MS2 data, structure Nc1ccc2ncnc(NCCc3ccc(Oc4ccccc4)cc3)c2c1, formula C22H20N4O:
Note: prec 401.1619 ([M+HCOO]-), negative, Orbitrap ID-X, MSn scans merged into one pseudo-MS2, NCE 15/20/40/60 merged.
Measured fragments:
Tall, over 30%: m/z 44.9977 171.0674 [C9H7N4-] 355.1547 [C22H19N4O-]
Medium, 5 to 30%: m/z 106.0422 [C7H6O-] 144.0565 [C8H6N3-] 159.0674 [C8H7N4-] 183.0812 [C13H11O-]
Short, up to 5%: m/z 123.0449 132.0565
